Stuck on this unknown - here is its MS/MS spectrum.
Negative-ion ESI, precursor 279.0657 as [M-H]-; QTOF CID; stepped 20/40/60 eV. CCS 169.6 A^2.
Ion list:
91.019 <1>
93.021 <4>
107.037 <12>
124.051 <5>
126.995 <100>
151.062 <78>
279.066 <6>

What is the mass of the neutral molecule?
280.0727
Proposed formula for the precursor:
C12H12ClN4O2-
Loss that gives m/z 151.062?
C6H5ClO
Formula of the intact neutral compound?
C12H13ClN4O2
Which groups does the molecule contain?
amide; benzene ring; aryl chloride
Compound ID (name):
N-[2-(4-chlorophenoxy)propyl]-1H-1,2,3-triazole-4-carboxamide
Resolved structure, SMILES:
CC(CNC(=O)c1c[nH]nn1)Oc1ccc(Cl)cc1
